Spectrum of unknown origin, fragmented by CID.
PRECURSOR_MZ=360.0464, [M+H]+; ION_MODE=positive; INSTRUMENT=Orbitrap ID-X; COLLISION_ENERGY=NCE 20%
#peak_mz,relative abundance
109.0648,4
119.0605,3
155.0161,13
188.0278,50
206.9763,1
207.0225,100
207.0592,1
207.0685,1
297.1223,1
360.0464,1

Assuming [M+H]+, what neutral mass results? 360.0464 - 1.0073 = 359.0391 Da.
formula_candidates=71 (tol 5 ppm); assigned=C16H13N3O3S2; error=-2.0 ppm; rdbe=12
The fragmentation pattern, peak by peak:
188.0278 C9H6N3S+, loss of C7H8O3S
155.0161 C7H7O2S+, loss of C9H7N3OS
Annotation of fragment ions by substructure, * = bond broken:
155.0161 *S(=O)(=O)c1ccc(C)cc1
Correct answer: Cc1ccc(S(=O)(=O)NC(=O)c2csc(-c3ccccn3)n2)cc1 with formula C16H13N3O3S2
